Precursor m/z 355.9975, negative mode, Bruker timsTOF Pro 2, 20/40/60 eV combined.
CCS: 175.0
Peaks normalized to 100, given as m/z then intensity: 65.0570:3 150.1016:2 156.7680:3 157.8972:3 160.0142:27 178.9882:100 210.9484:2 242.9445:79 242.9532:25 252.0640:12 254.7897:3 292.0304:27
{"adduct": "[M-H]-", "formula": "C12H11ClF3NO4S", "smiles": "O=C(O)C1CCCN1S(=O)(=O)c1cc(C(F)(F)F)ccc1Cl"}
